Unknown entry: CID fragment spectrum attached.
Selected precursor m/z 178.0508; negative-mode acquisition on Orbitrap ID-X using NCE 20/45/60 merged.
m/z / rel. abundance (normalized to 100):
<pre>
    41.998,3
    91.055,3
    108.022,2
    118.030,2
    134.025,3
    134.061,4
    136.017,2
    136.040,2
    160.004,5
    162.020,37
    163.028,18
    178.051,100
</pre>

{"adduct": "[M-H]-", "diagnostic_ions": "41.998 = cyanate", "formula": "C9H9NO3", "rdbe": "6", "groups": "lactam, phenol, benzene ring", "smiles": "CC1NC(=O)c2cc(O)cc(O)c21"}
